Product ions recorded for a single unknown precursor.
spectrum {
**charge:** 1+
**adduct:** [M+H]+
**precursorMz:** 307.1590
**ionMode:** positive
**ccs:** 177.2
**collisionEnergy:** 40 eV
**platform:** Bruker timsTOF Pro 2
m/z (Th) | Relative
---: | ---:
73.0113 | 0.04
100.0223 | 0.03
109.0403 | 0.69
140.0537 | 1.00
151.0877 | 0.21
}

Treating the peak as [M+H]+ leaves a neutral of 307.1590 - 1.0073 = 306.1517 Da.
25 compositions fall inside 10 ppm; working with C15H22N4OS (+1.0 ppm; RDBE 7).
Sub-formulas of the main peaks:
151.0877 C8H11N2O+, loss of C7H12N2S
140.0537 C7H10NS+, loss of C8H13N3O
109.0403 C5H5N2O+, loss of C10H18N2S
100.0223 C4H6NS+, loss of C11H17N3O
Here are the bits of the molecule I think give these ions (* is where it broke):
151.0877 *C(=O)c1cnn(C(C)C)c1C
140.0537 *C(C)(C)c1ncc(C)s1
109.0403 *C(=O)c1cnn(*)c1C
100.0223 *c1ncc(C)s1
The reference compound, c1(C)c(C(=O)NC(C)(C)c2ncc(C)s2)cnn1C(C)C, has the formula C15H22N4OS.
